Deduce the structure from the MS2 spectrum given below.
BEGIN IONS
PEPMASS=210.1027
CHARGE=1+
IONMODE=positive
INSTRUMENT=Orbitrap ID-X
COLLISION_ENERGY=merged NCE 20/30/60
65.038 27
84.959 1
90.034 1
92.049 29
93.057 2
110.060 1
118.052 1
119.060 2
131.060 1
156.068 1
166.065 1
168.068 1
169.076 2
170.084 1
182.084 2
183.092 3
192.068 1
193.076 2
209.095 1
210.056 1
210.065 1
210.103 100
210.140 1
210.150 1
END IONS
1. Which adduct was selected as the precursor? [M+H]+
2. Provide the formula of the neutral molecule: C13H11N3
3. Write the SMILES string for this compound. c12ccccc1nc(-c1ccccc1N)[nH]2
